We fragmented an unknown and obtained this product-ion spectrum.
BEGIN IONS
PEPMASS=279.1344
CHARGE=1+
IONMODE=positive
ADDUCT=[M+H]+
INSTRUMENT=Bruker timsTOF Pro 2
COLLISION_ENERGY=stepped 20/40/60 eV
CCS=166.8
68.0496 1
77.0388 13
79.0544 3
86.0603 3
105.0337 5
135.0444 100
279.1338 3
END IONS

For [M+H]+ the neutral molecule weighs 279.1344 - 1.0073 = 278.1271.
Of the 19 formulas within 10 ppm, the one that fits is C14H18N2O4 (+1.7 ppm, RDBE 7).
Assigned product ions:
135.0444 C8H7O2+, loss of C6H12N2O2; methylenedioxybenzyl or methoxybenzoyl
105.0337 C7H5O+, loss of C7H14N2O3
86.0603 C4H8NO+, loss of C10H11NO3
79.0544 C6H7+, loss of C8H12N2O4
77.0388 C6H5+, loss of C8H14N2O4; phenyl
So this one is N-[(1,3-dioxaindan-5-yl)methyl]-4-hydroxy-N-methylpyrrolidine-2-carboxamide, C14H18N2O4, with SMILES CN(Cc1ccc2c(c1)OCO2)C(=O)C1CC(O)CN1.
